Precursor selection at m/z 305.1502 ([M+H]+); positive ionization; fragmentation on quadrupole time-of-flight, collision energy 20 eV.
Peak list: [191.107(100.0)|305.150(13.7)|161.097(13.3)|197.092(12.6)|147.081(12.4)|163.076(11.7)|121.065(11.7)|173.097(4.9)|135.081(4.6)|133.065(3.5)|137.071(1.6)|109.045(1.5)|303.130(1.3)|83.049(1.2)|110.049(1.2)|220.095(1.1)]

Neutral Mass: 304.1423
Formula: C16H20N2O4
Smiles: C1(c2ccc(OC)cc2)(c2nc(COC)no2)CCOCC1
Name: 3-(methoxymethyl)-5-[4-(4-methoxyphenyl)oxan-4-yl]-1,2,4-oxadiazole
